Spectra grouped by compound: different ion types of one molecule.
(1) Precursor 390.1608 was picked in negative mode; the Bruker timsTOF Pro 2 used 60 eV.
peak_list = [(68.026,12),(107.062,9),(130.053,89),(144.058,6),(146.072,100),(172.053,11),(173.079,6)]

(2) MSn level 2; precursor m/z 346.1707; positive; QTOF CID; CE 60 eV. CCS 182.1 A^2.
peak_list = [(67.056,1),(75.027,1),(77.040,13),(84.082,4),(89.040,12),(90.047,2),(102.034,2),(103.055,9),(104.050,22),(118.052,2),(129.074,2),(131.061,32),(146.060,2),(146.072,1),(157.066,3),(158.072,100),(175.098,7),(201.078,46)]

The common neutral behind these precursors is 345.1626 from 390.1608 as [M+HCOO]-; 345.1634 from 346.1707 as [M+H]+.
formula	C17H23N5OS
fragments	from the [M+HCOO]- precursor, 146.072 C8H8N3-, 144.058 C8H6N3-, 130.053 C8H6N2-, 107.062 C6H7N2-, 68.026 C2H2N3-
smiles	CCSC1CCC(NC(=O)NCc2cccc(-n3cncn3)c2)C1
